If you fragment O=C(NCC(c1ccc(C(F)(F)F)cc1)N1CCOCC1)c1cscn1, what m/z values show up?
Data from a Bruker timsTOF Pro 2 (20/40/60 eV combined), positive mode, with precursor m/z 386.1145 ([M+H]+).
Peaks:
	83.990 | 8 = C3H2NS+
	88.076 | 3 = C4H10NO+
	111.986 | 100 = C4H2NOS+
	113.981 | 5
	281.036 | 4 = C13H8F3N2S+
	299.047 | 52 = C13H10F3N2OS+
	301.044 | 3
	386.115 | 25 = C17H19F3N3O2S+
